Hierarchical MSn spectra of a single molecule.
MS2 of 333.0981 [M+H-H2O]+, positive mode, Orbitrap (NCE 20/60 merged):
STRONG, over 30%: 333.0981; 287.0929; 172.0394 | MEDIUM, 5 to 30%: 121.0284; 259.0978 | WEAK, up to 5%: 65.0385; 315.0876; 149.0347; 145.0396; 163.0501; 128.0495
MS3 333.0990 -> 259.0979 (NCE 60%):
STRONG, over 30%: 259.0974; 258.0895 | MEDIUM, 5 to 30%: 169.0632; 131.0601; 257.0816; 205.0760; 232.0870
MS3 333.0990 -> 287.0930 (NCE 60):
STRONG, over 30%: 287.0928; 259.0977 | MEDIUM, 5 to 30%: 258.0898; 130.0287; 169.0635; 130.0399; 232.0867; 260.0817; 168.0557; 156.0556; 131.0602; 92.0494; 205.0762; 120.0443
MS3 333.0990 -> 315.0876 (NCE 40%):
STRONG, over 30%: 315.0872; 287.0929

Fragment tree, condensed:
C18H13N4O3+ -(C2H2O3)-> C16H11N4+
C18H13N4O3+ -(CH2O2)-> C17H11N4O+
C18H13N4O3+ -(H2O)-> C18H11N4O2+
Formula	C18H14N4O4
Smiles	O=C(O)c1cccc(Nc2nccc(Nc3ccccc3C(=O)O)n2)c1
Name	Bisanilinopyrimidine, 3q
